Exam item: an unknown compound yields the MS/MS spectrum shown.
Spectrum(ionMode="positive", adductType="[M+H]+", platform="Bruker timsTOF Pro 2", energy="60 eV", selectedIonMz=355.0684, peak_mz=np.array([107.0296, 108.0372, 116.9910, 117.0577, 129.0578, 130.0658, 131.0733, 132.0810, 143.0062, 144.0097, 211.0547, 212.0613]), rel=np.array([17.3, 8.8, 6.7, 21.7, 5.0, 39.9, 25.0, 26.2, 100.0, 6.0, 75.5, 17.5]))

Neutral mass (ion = [M+H]+): 355.0684 - 1.0073 = 354.0611 Da.
Mass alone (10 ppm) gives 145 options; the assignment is C16H16ClFN2O2S, error +1.7 ppm, RDBE 9.
Which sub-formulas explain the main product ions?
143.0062 C7H5ClF+, loss of C9H12N2O2S
132.0810 C9H10N+, loss of C7H7ClFNO2S
131.0733 C9H9N+, loss of C7H8ClFNO2S
117.0577 C8H7N+, loss of C8H10ClFNO2S
107.0296 C7H4F+, loss of C9H13ClN2O2S
Fragments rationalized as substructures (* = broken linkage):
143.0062 *Cc1cccc(Cl)c1F
132.0810 *c1ccc2c(c1)N(*)CCC2
131.0733 *c1ccc2c(c1)N(*)CCC2
107.0296 *Cc1cccc(*)c1F
The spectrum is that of 1-[(3-chloro-2-fluorophenyl)methyl]-1,2,3,4-tetrahydroquinoline-7-sulfonamide, C16H16ClFN2O2S, SMILES NS(=O)(=O)c1ccc2c(c1)N(Cc1cccc(Cl)c1F)CCC2.
